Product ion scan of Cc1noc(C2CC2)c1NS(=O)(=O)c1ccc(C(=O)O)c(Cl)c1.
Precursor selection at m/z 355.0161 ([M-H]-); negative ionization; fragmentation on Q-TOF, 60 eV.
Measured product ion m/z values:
75.0239: 77 = C6H3-
91.0186: 17 = C6H3O-
94.9962: 14
111.0013: 100 = C6H4Cl-
126.9955: 81 = C6H4ClO-
138.9857: 7 = C6H3O2S-
170.9854: 12
Collision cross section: 172.7
